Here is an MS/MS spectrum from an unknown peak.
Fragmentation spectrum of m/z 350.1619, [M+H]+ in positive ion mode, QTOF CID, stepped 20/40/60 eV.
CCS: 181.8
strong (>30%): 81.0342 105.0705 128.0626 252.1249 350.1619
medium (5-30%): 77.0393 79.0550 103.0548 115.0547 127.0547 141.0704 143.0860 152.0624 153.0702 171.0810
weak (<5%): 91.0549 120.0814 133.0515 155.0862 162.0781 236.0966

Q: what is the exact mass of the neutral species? 349.1539
Determine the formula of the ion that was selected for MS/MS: C19H20N5O2+
Key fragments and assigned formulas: 252.1249 C14H14N5+; 171.0810 C12H11O+; 141.0704 C11H9+; 105.0705 C8H9+; 103.0548 C8H7+; 81.0342 C5H5O+; 79.0550 C6H7+; 77.0393 C6H5+
What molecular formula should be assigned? C19H19N5O2
Please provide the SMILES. Cn1ncc2c(NCc3cccc(COCc4ccco4)c3)ncnc21
Name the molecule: N-[(3-{[(furan-2-yl)methoxy]methyl}phenyl)methyl]-1-methyl-1H-pyrazolo[3,4-d]pyrimidin-4-amine
